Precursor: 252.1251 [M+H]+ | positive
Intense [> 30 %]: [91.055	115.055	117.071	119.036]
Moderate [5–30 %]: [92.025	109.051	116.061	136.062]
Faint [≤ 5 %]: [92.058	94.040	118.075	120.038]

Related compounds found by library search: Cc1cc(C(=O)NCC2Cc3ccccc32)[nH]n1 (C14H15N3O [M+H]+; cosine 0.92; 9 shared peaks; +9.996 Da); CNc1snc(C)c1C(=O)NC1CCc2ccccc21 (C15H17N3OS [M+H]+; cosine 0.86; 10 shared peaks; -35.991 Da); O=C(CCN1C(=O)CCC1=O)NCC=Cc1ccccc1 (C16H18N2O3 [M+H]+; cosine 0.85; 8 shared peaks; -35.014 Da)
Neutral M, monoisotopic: 251.1171
Which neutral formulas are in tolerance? C11H22FNS2 (+0.2 ppm), C14H13N5 (+2.9 ppm), C10H18FNO5 (+3.7 ppm), C9H19FN3O2P (-8.2 ppm), C10H19ClFN3O (-8.9 ppm); 11 CHNOPSFCl formulas within 10 ppm
Determine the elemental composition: C14H13N5
Which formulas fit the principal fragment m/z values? 136.062 C5H6N5+, 119.036 C5H3N4+, 117.071 C9H9+, 115.055 C9H7+, 91.055 C7H7+
SMILES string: c1ccc2c(c1)CCC2Nc1ncnc2nc[nH]c12
Instrument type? Bruker timsTOF Pro 2
Energy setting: 60 eV
